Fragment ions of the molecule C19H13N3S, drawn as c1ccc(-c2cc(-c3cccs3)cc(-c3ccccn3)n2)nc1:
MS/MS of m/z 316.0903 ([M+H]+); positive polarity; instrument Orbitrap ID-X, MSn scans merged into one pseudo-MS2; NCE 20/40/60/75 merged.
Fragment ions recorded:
strong (>30%): 316.0899 [C19H14N3S+]
medium (5-30%): 167.0728 212.0527 237.0479 [C14H9N2S+] 282.1026
weak (<5%): 51.0228 78.0336 [C5H4N+] 139.0540 166.0650 210.0371 287.0637 289.0795
